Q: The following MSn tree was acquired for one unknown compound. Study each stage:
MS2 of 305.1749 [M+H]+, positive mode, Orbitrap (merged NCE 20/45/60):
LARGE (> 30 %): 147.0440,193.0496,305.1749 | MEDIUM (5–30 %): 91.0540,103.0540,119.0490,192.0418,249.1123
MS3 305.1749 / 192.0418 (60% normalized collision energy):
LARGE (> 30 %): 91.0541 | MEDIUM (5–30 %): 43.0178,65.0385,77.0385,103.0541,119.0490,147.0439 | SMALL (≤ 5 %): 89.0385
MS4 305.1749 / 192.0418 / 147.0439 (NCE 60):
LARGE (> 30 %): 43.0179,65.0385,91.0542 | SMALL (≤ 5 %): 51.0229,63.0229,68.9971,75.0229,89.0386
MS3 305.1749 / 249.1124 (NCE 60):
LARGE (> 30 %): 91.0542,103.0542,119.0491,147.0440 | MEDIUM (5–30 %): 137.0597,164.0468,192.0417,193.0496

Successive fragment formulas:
C18H25O4+, minus C8H17 gives C10H8O4+, minus CHO2 gives C9H7O2+
C18H25O4+, minus C4H8 gives C14H17O4+
1. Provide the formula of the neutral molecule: C18H24O4
2. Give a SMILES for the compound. C(CCC)Oc1c(OCCCC)ccc2c(C)cc(=O)oc12
